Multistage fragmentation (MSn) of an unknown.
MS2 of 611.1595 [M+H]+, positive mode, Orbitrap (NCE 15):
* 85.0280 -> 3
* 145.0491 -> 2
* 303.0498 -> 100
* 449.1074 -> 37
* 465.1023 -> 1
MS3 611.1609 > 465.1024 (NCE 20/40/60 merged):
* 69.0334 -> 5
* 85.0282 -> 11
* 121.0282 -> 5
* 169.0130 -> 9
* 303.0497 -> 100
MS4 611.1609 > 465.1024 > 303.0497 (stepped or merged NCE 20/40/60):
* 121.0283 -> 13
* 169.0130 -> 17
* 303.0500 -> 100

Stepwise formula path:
C27H31O16+ -(C6H10O4)-> C21H21O12+ -(C6H10O5)-> C15H11O7+
So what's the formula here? C27H30O16. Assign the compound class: Phenylpropanoids and polyketides > Flavonoids. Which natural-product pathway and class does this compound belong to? Shikimates and Phenylpropanoids > Flavonoids. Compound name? Sinocrassoside C1. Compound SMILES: CC1OC(Oc2cc(O)c3c(=O)c(OC4OC(CO)C(O)C(O)C4O)c(-c4ccc(O)cc4)oc3c2O)C(O)C(O)C1O. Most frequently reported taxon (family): Crassulaceae.
